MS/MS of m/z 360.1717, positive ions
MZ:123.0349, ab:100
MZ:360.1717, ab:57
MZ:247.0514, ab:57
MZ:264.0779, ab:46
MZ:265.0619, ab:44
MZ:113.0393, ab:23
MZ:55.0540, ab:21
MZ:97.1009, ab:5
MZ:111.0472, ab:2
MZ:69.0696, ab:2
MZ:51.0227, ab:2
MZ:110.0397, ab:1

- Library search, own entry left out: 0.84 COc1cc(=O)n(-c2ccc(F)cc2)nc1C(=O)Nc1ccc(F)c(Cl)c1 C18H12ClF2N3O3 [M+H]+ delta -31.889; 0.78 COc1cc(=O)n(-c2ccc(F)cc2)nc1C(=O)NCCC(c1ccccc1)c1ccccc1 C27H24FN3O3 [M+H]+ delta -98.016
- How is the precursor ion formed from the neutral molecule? [M+H]+
- Which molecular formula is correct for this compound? C19H22FN3O3
- What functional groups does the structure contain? amide, methoxy, benzene ring, aryl fluoride
- Suggested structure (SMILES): COc1cc(=O)n(-c2ccc(F)cc2)nc1C(=O)NC1CCCCCC1
- Instrument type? Orbitrap ID-X
- Collision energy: merged NCE 20/30/60
